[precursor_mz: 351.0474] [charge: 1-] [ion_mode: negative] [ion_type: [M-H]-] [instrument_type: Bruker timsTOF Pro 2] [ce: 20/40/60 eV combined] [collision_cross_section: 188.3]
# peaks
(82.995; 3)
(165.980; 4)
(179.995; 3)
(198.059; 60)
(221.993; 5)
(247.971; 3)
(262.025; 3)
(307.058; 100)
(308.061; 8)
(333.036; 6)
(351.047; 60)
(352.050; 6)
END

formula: C15H16N2O4S2
fragments: 333.036 C15H13N2O3S2-; 307.058 C14H15N2O2S2-; 221.993 C9H6N2OS2-; 165.980 C7H4NS2-; 82.995 C4H3S-
neutral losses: H2O (water) to 333.036; CO2 (carbon dioxide) to 307.058
groups: carboxylic acid; amide; thiophene; thiazole
smiles: O=C(O)CN(C(=O)c1csc(-c2cccs2)n1)C1CCOCC1
